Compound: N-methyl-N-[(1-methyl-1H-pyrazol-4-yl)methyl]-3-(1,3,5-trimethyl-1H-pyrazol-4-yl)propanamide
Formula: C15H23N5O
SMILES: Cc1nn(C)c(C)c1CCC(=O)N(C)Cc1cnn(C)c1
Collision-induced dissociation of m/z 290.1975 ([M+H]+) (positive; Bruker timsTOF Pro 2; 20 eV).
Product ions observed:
high	95.061, 165.103, 290.198
mid	123.092
low	208.145
Collision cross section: 161.9
